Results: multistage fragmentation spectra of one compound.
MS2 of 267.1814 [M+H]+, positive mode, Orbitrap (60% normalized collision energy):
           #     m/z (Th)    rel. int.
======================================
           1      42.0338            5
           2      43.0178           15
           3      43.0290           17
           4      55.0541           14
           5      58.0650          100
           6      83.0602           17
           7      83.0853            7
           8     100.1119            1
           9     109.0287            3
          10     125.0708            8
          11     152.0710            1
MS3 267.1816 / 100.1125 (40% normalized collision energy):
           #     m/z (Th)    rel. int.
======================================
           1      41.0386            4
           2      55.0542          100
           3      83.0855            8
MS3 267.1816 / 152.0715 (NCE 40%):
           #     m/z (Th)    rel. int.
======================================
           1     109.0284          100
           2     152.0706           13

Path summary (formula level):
C13H23N4O2+, minus C7H9N3O2 gives C6H14N+
Assigned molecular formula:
C13H22N4O2
Please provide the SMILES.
Cc1nc(C(C)(C)NC(=O)NCC2CCCC2)no1
